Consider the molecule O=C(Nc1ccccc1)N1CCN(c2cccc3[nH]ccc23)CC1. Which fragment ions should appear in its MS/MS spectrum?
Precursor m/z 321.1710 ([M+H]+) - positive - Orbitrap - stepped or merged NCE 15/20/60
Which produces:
strong (>30%): 159.092 202.134
medium (5-30%): 130.065 131.061 157.076
weak (<5%): 117.058 131.073 132.068 132.081 145.076 156.068 158.084 185.108
